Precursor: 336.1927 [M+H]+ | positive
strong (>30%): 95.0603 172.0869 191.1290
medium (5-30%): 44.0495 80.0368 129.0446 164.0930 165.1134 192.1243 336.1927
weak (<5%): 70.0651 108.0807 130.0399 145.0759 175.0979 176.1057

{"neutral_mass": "335.1858", "formula": "C18H21N7", "precursor_ion": "C18H22N7+", "fragments": "192.1243 C9H14N5+; 191.1290 C10H15N4+; 176.1057 C9H12N4+; 172.0869 C10H10N3+; 165.1134 C8H13N4+; 129.0446 C8H5N2+; 80.0368 C4H4N2+; 44.0495 C2H6N+", "groups": "benzene ring, piperazine, pyrimidine", "smiles": "N1(c2ncnc3ccccc23)CCN(c2cc(N(C)C)ncn2)CC1", "instrument": "Orbitrap ID-X, MSn scans merged into one pseudo-MS2", "collision_energy": "NCE 20/30/40/60 merged"}
